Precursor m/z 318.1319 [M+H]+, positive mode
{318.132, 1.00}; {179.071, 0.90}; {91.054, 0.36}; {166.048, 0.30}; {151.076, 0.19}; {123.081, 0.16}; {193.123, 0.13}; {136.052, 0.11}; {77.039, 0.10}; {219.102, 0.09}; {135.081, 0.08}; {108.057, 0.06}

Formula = C15H18F3NO3
Diagnostic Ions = 77.039 = phenyl
Groups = amide; methoxy; benzene ring; trifluoromethyl
Smiles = c1c(C(=O)N(CC=C)CC(F)(F)F)cc(OC)c(C)c1OC
Instrument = Bruker timsTOF Pro 2
Collision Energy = 20/40/60 eV combined
Ccs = 168.4
